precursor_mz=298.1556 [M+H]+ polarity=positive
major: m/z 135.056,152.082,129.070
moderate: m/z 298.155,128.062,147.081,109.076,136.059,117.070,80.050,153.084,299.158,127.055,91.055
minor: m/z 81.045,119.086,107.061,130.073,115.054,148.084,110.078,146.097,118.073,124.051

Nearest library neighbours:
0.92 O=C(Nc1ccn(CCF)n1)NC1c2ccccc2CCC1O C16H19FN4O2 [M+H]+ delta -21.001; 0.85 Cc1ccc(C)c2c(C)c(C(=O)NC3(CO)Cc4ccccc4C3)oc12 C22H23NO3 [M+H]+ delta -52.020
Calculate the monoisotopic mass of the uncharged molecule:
297.1477
Which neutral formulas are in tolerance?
C12H22F3N3S (-1.1 ppm), C17H19N3O2 (+2.0 ppm), C14H23ClF3N (+4.1 ppm), C12H19F4N3O (+6.4 ppm); 22 CHNOPSFCl formulas within 10 ppm
Identify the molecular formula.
C17H19N3O2
What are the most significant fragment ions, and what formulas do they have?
152.082 C7H10N3O+, 135.056 C7H7N2O+, 129.070 C10H9+
Unsaturation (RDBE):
10
Which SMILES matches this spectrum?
O=C(NC1c2ccccc2CCC1O)c1cnn2c1CCC2
MS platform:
Bruker timsTOF Pro 2
Which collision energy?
20/40/60 eV combined
Collision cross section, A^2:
171.0
